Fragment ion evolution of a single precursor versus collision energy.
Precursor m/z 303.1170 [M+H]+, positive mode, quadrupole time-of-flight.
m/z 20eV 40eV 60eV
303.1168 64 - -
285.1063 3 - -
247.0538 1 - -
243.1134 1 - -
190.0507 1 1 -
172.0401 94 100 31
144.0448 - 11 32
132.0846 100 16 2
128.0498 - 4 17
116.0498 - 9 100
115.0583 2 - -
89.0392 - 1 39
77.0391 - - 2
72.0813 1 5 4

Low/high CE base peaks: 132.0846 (C6H14NS+) / 116.0498 (C8H6N+).
Determine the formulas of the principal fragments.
172.0401 C10H6NO2+; 144.0448 C9H6NO+; 132.0846 C6H14NS+; 128.0498 C9H6N+; 116.0498 C8H6N+
Neutral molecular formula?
C16H18N2O2S
Structure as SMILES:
CC1(C)CN(C(=O)c2c[nH]c3ccccc3c2=O)CCS1
